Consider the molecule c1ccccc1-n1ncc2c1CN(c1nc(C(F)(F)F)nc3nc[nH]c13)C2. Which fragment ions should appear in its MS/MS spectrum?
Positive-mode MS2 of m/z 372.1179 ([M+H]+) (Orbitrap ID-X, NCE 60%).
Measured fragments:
>30% at m/z 115.0544, 142.0653, 169.0763.
5-30% at m/z 95.0492, 117.0575, 118.0652, 119.0354, 130.0653, 157.0762, 159.0919, 160.0759, 168.0686.
